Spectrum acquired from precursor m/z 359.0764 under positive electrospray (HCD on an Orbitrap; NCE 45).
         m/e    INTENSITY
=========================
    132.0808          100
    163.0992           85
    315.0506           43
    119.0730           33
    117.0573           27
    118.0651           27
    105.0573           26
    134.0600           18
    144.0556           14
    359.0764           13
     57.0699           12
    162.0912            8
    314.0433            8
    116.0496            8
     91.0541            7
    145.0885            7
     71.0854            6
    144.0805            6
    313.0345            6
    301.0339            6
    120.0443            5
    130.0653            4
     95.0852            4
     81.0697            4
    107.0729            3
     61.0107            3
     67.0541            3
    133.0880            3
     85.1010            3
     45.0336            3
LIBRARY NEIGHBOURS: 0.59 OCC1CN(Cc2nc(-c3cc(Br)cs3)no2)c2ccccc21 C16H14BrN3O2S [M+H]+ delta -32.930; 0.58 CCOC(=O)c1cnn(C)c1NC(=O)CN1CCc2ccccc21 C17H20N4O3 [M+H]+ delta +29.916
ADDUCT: [M+H]+
NEUTRAL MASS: 358.0696
FORMULA: C16H14ClF3N2O2
SMILES: FC(F)(F)c1cnc(Oc2ccc(N3CCOCC3)cc2)c(Cl)c1
NAME: 4-(4-{[3-chloro-5-(trifluoromethyl)-2-pyridinyl]oxy}phenyl)morpholine
